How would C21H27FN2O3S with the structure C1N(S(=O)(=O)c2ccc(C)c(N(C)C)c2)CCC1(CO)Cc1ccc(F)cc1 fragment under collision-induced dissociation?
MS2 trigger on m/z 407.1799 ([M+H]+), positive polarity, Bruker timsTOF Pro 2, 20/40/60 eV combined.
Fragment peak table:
407.181	999	C21H28FN2O3S+
134.097	454
109.045	166	C7H6F+
120.081	112	C8H10N+
106.067	92
119.074	75	C8H9N+
CCS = 193.9
